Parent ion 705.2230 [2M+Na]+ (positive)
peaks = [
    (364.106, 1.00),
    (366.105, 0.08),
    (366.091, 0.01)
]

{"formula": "C13H19N5O4S", "instrument": "Bruker timsTOF Pro 2", "collision_energy": "20 eV", "ccs": "243.5"}
